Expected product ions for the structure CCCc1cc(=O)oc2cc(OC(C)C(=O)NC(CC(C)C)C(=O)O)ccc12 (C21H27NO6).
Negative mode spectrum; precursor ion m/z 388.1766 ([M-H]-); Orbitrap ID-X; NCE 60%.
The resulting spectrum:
≤ 5 %: 133.0284 [C8H5O2-] 175.0387 [C10H7O3-] | 5–30 %: 146.0362 [C9H6O2-] 174.0308 [C10H6O3-] | > 30 %: 203.0697 [C12H11O3-]
